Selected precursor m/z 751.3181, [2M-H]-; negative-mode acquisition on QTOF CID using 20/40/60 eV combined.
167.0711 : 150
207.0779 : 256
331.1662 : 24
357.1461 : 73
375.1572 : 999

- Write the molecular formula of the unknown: C19H24N2O6
- From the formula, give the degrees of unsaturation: 9
- Write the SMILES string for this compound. COc1cc(NC(=O)CC2(C(=O)O)CCCCC2)ccc1N1CCOC1=O
